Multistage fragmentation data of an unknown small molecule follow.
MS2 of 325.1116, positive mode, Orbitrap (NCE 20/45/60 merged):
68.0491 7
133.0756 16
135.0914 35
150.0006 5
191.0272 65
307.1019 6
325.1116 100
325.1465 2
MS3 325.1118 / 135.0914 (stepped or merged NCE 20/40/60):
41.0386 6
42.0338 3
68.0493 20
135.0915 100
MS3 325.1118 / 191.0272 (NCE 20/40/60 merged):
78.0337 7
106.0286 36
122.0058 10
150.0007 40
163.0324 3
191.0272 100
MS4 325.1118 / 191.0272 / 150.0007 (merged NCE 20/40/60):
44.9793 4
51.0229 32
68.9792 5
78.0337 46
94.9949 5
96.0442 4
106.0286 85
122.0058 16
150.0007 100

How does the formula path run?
C17H17N4OS+, minus C9H6N2OS gives C8H11N2+
C17H17N4OS+, minus C8H10N2 gives C9H7N2OS+, minus C2H3N gives C7H4NOS+
ADDUCT	[M+H]+
FORMULA	C17H16N4OS
SMILES	Cc1cc(C(=O)Nc2ccc3sc(C)nc3c2)nc(C2CC2)n1
